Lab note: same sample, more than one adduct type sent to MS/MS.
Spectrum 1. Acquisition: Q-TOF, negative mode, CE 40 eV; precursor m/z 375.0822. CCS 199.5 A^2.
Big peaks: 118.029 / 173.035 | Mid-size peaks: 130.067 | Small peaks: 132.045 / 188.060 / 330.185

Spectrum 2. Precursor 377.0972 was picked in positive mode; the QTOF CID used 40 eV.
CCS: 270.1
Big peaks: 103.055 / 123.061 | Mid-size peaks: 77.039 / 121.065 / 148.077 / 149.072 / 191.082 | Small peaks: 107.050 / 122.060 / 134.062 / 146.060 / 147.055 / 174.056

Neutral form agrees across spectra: 376.0895 from 375.0822 as [M-H]-; 376.0899 from 377.0972 as [M+H]+.
formula: C18H17FN2O4S
fragments: from the [M-H]- precursor, 188.060 C10H8N2O2-, 173.035 C9H5N2O2-
smiles: COc1ccc(-c2noc(CS(=O)(=O)C(C)c3ccccc3F)n2)cc1
